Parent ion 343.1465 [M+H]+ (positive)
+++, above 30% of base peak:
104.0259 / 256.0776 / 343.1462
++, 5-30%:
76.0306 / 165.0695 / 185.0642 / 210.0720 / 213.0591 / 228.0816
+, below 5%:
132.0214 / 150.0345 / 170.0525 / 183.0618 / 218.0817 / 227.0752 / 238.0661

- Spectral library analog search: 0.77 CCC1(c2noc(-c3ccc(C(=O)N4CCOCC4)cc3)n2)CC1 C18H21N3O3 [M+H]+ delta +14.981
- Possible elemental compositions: C13H25Cl2FN4O (+0.8 ppm), C19H19FN2O3 (+3.7 ppm), C16H23FN2O3S (-6.2 ppm), C14H17F3N6O (-6.9 ppm), C13H24F2N2O4S (-9.5 ppm); 64 CHNOPSFCl formulas within 10 ppm
- Empirical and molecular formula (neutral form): C19H19FN2O3
- Translate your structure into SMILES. Cc1c(F)cccc1NC(=O)c1ccc(C(=O)N2CCOCC2)cc1
- Instrument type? Bruker timsTOF Pro 2
- Collision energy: 20/40/60 eV combined
- Collision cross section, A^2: 189.7
